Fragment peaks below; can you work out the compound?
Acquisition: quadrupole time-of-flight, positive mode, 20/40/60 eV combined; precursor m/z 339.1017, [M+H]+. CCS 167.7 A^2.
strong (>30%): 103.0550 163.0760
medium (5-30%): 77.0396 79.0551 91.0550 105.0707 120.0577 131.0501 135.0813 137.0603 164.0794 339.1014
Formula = C15H18N2O5S
Name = N-(8-methoxy-3,4-dihydro-2H-1-benzopyran-3-yl)-1-(4-methyl-1,2-oxazol-3-yl)methanesulfonamide
Smiles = COc1cccc2c1OCC(NS(=O)(=O)Cc1nocc1C)C2
